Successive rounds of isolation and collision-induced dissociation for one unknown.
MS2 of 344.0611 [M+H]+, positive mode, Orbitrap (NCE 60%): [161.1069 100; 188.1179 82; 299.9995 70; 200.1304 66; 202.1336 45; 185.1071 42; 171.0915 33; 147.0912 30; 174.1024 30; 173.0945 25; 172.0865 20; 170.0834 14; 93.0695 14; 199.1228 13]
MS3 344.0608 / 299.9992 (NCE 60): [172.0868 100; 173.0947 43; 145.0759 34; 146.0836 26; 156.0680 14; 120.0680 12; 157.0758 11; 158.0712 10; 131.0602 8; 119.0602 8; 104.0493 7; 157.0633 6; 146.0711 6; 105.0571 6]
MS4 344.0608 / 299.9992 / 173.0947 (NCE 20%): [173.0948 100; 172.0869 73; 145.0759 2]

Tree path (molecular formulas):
C13H19IN3+, minus C3H8 gives C10H11IN3+
1. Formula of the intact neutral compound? C13H18IN3
2. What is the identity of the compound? 3-iodo-2,5-dimethyl-7-(pentan-3-yl)pyrazolo[1,5-a]pyrimidine
3. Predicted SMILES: Ic1c(C)nn2c(C(CC)CC)cc(C)nc12
